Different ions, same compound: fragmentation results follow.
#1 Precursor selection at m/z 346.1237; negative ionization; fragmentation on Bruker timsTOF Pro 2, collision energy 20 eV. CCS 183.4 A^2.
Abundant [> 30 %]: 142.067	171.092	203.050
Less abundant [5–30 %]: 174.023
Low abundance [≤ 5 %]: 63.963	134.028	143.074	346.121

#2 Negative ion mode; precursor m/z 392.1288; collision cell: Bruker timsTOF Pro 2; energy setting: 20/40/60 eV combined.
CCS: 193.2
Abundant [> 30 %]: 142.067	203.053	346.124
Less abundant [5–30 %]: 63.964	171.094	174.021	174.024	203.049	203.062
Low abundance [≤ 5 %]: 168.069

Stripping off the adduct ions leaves 347.1310 from 346.1237 as [M-H]-; 347.1306 from 392.1288 as [M+HCOO]-.
Question: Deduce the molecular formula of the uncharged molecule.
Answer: C17H21N3O3S
Question: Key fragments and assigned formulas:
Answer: from the [M-H]- precursor, 203.050 C7H11N2O3S-; 174.023 C6H8NO3S-; 171.092 C11H11N2-; 142.067 C10H8N-
Question: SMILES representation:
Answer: N#CC1CN(C(=O)NCC2CCCS2(=O)=O)CC1c1ccccc1
Question: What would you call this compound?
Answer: (3S,4R)-3-cyano-N-[(1,1-dioxo-1lambda6-thiolan-2-yl)methyl]-4-phenylpyrrolidine-1-carboxamide
